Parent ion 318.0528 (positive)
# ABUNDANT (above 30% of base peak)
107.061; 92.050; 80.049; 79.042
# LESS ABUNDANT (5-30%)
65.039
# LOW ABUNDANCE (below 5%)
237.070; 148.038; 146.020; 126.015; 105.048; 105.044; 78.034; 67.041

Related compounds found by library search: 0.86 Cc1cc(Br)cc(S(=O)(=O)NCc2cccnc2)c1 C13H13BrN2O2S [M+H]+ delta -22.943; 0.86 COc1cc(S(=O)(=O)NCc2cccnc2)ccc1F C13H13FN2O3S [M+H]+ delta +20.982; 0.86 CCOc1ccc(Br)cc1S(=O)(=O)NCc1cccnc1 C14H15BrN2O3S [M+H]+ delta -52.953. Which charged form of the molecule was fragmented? [M+H]+. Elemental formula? C12H10F3N3O2S. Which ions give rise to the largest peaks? 107.061 C6H7N2+; 92.050 C6H6N+; 80.049 C5H6N+; 79.042 C5H5N+; 78.034 C5H4N+. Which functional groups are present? sulfonamide; pyridine; trifluoromethyl. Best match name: N-[(pyridin-3-yl)methyl]-5-(trifluoromethyl)pyridine-2-sulfonamide. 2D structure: O=S(=O)(NCc1cccnc1)c1ccc(C(F)(F)F)cn1. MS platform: Bruker timsTOF Pro 2. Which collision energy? 60 eV. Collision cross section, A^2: 171.4.
